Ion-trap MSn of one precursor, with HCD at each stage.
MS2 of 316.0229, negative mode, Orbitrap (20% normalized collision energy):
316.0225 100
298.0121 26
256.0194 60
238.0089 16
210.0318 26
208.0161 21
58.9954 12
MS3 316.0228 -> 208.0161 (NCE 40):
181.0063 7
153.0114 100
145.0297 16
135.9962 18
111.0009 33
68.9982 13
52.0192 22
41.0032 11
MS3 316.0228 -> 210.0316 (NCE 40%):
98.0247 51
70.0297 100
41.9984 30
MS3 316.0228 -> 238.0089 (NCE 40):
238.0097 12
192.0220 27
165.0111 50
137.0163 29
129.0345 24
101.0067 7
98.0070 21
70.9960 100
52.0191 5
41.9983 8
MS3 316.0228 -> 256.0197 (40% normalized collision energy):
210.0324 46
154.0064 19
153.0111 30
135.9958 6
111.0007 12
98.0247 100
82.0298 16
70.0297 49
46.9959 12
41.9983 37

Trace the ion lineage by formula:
C13H15ClNO2S2- -(C3H8S2)-> C10H7ClNO2-
C13H15ClNO2S2- -(C3H6S2)-> C10H9ClNO2-
C13H15ClNO2S2- -(C2H6OS)-> C11H9ClNOS-
C13H15ClNO2S2- -(C2H4S)-> C11H11ClNO2S-
{"adduct": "[M-H]-", "formula": "C13H16ClNO2S2", "smiles": "O=C(NCC1(O)CSCCSC1)c1cccc(Cl)c1"}
